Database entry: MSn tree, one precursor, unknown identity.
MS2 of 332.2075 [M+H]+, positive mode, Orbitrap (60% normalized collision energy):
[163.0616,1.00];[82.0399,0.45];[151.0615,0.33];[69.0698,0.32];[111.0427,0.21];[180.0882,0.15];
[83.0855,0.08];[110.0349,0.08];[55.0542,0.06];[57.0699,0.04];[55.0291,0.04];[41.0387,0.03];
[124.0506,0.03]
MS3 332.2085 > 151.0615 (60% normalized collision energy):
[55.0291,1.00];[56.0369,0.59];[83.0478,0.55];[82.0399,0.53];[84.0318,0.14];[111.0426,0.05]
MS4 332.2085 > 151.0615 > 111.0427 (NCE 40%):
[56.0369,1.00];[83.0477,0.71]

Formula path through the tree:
C17H26N5O2+ -(C11H19NO)-> C6H7N4O+ -(C2H2N)-> C4H5N3O+
- Which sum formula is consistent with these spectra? C17H25N5O2
- Putative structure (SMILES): CC(C)C1CCC(C(=O)NCCc2nnc3c(=O)[nH]ccn23)CC1
- Compound: (1r,4r)-N-(2-{8-oxo-7H,8H-[1,2,4]triazolo[4,3-a]pyrazin-3-yl}ethyl)-4-(propan-2-yl)cyclohexane-1-carboxamide
